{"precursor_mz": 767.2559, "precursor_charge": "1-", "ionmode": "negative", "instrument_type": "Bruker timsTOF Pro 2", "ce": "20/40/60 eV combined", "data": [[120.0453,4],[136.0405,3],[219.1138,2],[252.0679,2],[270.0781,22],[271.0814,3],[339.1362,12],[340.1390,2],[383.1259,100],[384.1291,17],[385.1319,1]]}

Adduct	[2M-H]-
Neutral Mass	384.1321
Formula	C20H20N2O6
Smiles	c1ccc(C(=O)N2CCOCC2C(=O)O)cc1COc1ccccc1C(N)=O
Name	4-{3-[(2-carbamoylphenoxy)methyl]benzoyl}morpholine-3-carboxylic acid
